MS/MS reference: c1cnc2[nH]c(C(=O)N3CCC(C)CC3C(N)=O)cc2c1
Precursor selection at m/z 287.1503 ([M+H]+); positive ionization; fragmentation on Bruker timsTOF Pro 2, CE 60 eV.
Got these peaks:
(81.034, 0.08) [C5H5O+]; (90.034, 0.33); (98.096, 0.05) [C6H12N+]; (109.029, 0.04); (117.045, 1.00) [C7H5N2+]; (145.040, 0.46) [C8H5N2O+]
Collision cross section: 168.2
